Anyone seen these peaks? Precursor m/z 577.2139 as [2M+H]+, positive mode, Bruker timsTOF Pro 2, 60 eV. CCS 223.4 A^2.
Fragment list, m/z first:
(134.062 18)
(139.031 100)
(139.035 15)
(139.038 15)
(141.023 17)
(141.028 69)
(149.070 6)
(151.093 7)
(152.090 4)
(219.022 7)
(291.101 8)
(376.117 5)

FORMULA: C16H17ClN2O
SMILES: Cc1ccc(CNCc2cccc(C(N)=O)c2)cc1Cl
